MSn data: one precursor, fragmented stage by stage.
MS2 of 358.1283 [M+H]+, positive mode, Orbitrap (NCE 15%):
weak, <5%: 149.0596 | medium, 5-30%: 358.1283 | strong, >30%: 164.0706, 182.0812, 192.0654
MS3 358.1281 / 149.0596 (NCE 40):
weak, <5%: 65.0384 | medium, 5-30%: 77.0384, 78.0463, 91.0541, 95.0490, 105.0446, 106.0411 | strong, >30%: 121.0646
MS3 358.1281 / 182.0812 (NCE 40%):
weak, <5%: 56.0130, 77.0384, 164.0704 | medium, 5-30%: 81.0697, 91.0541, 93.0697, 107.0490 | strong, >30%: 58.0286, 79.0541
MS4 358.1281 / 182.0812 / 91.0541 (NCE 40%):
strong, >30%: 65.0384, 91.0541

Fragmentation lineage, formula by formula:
C19H20NO6+, minus C10H11NO4 gives C9H9O2+
C19H20NO6+, minus C10H8O3 gives C9H12NO3+, minus C2H5NO3 gives C7H7+
Based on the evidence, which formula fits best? C19H19NO6
SMILES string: COc1ccc(C(=O)COC(=O)CN2C(=O)C3CC=CCC3C2=O)cc1
